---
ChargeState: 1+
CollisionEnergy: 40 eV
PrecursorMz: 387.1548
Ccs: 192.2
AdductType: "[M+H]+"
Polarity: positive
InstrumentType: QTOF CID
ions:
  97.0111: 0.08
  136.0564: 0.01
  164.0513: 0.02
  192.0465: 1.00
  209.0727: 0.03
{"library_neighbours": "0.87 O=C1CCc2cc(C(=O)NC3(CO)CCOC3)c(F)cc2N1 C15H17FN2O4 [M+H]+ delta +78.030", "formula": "C21H23FN2O2S", "precursor_ion": "C21H24FN2O2S+", "fragments": "209.0727 C10H10FN2O2+; 192.0465 C10H7FNO2+; 97.0111 C5H5S+", "smiles": "O=C1CCc2cc(C(=O)NCC3(c4cccs4)CCCCC3)c(F)cc2N1"}
